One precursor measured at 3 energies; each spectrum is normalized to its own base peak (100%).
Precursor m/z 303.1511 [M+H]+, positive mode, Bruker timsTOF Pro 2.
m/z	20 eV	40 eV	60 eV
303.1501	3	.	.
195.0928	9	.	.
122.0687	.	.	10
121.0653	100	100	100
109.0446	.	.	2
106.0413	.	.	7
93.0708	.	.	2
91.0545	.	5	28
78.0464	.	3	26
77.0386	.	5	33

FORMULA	C17H19FN2O2
SMILES	COc1ccc(CN(C)C(=O)NCc2ccccc2F)cc1
NAME	1-[(2-fluorophenyl)methyl]-3-[(4-methoxyphenyl)methyl]-3-methylurea
